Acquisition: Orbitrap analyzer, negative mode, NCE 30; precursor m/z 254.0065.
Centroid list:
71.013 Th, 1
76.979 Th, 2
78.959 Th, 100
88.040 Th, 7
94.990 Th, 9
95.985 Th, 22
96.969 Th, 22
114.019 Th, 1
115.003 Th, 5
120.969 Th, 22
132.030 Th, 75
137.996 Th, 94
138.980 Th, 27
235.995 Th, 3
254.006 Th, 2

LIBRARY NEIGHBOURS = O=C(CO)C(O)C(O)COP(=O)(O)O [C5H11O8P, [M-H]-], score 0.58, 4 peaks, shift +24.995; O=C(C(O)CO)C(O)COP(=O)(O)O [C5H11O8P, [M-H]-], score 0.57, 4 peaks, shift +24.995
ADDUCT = [M-H]-
FORMULA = C6H10NO8P
FRAGMENTS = 137.996 C2H5NO4P-; 132.030 C4H6NO4-; 120.969 C2H2O4P-; 96.969 H2O4P-; 78.959 O3P-
NP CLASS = Amino acids and Peptides; Small peptides
SMILES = O=C(O)C(CC(=O)O)NC(=O)CP(=O)(O)O
NAME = Sparfosic acid
